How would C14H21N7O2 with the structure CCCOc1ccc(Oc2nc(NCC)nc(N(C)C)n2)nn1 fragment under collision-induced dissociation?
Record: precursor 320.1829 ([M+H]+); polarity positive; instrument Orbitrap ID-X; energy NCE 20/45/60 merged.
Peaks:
320.1829 100
96.0553 39
71.0601 23
275.1251 19
97.0393 15
69.0080 12
114.0659 12
166.1085 11
